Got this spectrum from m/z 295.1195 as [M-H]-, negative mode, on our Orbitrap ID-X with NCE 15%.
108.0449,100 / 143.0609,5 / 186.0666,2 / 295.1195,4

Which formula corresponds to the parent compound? C16H16N4O2. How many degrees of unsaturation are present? 11. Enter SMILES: CC(NC(=O)c1cc(C2CC2)on1)c1nc2ccccc2[nH]1.
